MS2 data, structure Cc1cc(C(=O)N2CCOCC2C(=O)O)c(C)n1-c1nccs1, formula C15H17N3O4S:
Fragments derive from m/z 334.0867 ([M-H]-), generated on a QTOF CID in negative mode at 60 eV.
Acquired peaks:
119.061:100[C7H7N2-] 162.026:39[C8H6N2S-] 161.017:19[C8H5N2S-] 177.049:13[C9H9N2S-] 145.077:12[C9H9N2-] 175.032:8[C9H7N2S-] 99.002:7 97.995:7 143.062:5[C9H7N2-] 176.042:5[C9H8N2S-] 136.023:4 144.069:4[C6H10NO3-] 117.045:3[C7H5N2-] 104.038:2[C6H4N2-]
Ion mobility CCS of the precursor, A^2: 182.6
